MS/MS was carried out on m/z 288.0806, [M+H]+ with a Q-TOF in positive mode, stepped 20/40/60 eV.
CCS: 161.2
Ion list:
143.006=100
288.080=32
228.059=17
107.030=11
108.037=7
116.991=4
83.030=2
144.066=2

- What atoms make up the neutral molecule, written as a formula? C13H15ClFNO3
- Which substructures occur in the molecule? ester; methoxy; tertiary amine; benzene ring; morpholine; aryl fluoride; aryl chloride
- SMILES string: COC(=O)C1CN(Cc2cc(F)ccc2Cl)CCO1
- Name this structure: methyl 4-[(2-chloro-5-fluorophenyl)methyl]morpholine-2-carboxylate
